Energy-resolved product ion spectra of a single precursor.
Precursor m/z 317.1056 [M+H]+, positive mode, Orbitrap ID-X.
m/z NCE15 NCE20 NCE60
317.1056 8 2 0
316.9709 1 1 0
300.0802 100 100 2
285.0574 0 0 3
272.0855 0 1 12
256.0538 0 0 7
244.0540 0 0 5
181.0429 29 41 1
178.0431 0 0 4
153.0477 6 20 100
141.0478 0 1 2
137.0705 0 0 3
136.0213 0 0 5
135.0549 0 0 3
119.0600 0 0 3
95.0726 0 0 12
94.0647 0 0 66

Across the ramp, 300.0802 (C15H14N3O2S+) is the base peak at the low end and 153.0477 (C7H9N2S+) at the high end.
Fragments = 300.0802 C15H14N3O2S+, 272.0855 C14H14N3OS+, 181.0429 C8H9N2OS+, 153.0477 C7H9N2S+, 95.0726 C6H9N+, 94.0647 C6H8N+
Formula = C15H16N4O2S
Smiles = Cc1cc(C)nc(SCC(=O)Nc2oc(C)c(C)c2C#N)n1
